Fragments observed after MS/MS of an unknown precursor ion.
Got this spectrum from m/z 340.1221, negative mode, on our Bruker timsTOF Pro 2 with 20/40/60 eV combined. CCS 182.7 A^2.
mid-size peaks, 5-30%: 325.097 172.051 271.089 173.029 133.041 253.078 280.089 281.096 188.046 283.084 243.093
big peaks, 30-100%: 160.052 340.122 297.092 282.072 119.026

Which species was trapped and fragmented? [M-H]-
Formula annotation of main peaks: 325.097 C16H12FN5O2-; 172.051 C9H6N3O-; 160.052 C8H6N3O-
Q: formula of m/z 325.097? C16H12FN5O2-
Top-ranked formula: C17H16FN5O2
Note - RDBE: 12
2D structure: COc1ccc(NC(=O)c2cc(F)ccc2C)cc1-n1nnnc1C
